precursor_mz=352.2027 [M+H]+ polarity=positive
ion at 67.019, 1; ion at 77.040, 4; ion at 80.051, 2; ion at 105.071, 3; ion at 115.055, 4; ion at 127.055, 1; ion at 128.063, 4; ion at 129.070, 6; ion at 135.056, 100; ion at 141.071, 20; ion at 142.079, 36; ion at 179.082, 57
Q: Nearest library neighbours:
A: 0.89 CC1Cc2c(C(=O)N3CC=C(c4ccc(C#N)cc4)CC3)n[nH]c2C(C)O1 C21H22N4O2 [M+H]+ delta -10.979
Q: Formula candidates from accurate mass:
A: C18H26FN3O3 (-1.1 ppm), C21H25N3O2 (+2.1 ppm), C16H23F2N7 (-8.2 ppm); 32 CHNOPSFCl formulas within 10 ppm
Q: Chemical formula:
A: C21H25N3O2
Q: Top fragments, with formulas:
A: 179.082 C9H11N2O2+, 142.079 C11H10+, 141.071 C11H9+, 135.056 C7H7N2O+, 129.070 C10H9+, 128.063 C10H8+, 115.055 C9H7+, 77.040 C6H5+
Q: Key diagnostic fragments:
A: 77.040 = phenyl
Q: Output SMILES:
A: Cc1cccc(C2=CCN(C(=O)c3n[nH]c4c3CC(C)OC4C)CC2)c1
Q: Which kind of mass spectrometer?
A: Bruker timsTOF Pro 2
Q: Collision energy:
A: 60 eV
Q: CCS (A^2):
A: 194.5
